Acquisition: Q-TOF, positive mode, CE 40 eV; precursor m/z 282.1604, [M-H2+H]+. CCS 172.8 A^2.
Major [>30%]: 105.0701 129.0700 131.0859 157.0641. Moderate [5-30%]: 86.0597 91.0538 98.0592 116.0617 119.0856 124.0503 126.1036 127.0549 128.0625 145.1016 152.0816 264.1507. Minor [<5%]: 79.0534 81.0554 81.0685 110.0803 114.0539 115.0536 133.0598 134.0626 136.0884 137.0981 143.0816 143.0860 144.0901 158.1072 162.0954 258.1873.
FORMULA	C17H21N3O
SMILES	CCc1n[nH]c(NC(=O)C2CCc3ccccc3C2)c1C
NAME	N-(3-ethyl-4-methyl-1H-pyrazol-5-yl)-1,2,3,4-tetrahydronaphthalene-2-carboxamide
